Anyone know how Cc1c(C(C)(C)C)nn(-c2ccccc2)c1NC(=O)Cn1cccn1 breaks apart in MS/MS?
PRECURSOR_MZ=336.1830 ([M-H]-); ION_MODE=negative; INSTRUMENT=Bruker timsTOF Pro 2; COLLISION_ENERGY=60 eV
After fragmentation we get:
high (> 30 %): 67.0299 [C3H3N2-] 92.0506 238.0976 [C14H12N3O-] 320.1523 [C18H18N5O-]. mid (5–30 %): 79.0299 [C4H3N2-] 81.0474 [C4H5N2-] 107.0260 [C5H3N2O-] 117.0459 141.0480 162.0702 171.0557 178.0960 212.1170 223.0763 228.1516 [C14H18N3-].
